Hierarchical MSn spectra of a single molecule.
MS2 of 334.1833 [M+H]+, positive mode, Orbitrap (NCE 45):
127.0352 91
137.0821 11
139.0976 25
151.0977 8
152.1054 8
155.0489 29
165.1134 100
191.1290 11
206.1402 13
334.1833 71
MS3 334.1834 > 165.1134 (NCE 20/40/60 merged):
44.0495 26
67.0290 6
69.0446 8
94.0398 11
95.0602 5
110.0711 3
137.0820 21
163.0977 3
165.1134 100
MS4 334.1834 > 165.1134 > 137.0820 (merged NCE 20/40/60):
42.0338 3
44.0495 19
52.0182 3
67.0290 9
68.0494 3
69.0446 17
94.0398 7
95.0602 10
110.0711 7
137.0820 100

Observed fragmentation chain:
C17H22F2N5+ -(C9H9F2N)-> C8H13N4+ -(C2H4)-> C6H9N4+
Empirical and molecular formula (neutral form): C17H21F2N5
Proposed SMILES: Fc1cc(F)ccc1CN1CCN(c2ccnc(NCC)n2)CC1
